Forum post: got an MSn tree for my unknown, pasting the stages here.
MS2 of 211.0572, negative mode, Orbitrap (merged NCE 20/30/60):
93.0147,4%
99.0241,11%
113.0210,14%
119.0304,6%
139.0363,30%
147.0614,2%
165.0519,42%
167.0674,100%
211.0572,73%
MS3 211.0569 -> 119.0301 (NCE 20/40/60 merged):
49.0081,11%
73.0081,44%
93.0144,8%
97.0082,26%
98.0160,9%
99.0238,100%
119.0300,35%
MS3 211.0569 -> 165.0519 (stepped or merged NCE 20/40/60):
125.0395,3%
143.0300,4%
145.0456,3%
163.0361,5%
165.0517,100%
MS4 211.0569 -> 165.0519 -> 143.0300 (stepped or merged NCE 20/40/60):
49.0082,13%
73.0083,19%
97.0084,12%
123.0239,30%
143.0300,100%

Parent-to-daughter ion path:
C11H9F2O2- -(C3H5FO2)-> C8H4F-
C11H9F2O2- -(CH2O2)-> C10H7F2- -(FH3)-> C10H4F-
ADDUCT	[M-H]-
FORMULA	C11H10F2O2
SMILES	CC1(c2ccc(F)c(F)c2)CC1C(=O)O
NAME	2-(3,4-difluorophenyl)-2-methylcyclopropane-1-carboxylic acid
